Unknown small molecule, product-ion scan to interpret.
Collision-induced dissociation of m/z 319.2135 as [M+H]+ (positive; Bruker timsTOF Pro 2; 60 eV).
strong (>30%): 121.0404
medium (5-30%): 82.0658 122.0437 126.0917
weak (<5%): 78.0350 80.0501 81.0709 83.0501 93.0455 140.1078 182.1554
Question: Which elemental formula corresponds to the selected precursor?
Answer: C17H27N4O2+
Question: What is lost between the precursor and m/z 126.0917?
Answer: C10H15N3O
Question: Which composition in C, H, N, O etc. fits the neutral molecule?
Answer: C17H26N4O2
Question: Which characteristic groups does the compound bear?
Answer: amide, urea, pyridine, piperidine
Question: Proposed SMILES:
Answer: CC(C)N(C)C(=O)CC1CCN(C(=O)Nc2ccncc2)CC1
